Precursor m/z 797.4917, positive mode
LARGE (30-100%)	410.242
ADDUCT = [2M+Na]+
FORMULA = C22H33N3O3
FRAGMENTS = 410.242 C22H33N3NaO3+
INSTRUMENT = Bruker timsTOF Pro 2
COLLISION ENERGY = 20 eV
CCS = 274.1
